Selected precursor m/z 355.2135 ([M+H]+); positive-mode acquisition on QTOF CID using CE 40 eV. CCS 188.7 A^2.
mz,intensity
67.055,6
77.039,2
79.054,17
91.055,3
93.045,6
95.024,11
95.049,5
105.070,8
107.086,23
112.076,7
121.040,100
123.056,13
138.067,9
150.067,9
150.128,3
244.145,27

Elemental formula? C20H26N4O2
Which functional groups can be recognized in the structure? amide; piperidine; pyrazole
Elucidated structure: O=C(NC1CCC2CCN(C(=O)c3ccnn3C=C)C1C2)C12CC(C1)C2
